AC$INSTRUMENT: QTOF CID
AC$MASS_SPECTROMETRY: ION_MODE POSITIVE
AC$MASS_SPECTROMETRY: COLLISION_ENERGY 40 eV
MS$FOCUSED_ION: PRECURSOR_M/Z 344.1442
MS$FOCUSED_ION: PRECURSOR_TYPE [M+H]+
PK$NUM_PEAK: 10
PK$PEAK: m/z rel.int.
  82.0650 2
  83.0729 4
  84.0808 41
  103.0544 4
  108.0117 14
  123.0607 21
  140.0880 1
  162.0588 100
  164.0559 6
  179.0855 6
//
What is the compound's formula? C15H22FN3O3S. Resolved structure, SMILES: CS(=O)(=O)N1CCCC(NC(=O)NCCc2ccc(F)cc2)C1.
